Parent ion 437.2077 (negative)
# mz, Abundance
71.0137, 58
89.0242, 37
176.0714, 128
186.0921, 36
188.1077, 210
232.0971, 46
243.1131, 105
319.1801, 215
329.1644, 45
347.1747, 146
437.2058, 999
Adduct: [M-H]-
Formula: C25H30N2O5
Precursor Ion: C25H29N2O5-
Rdbe: 12
Groups: carboxylic acid; ester; amide; secondary amine; benzene ring
Smiles: CCOC(=O)C(CCc1ccccc1)NC(C)C(=O)N1Cc2ccccc2CC1C(=O)O
Name: quinapril
Instrument: Orbitrap ID-X
Collision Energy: 20% (normalized)
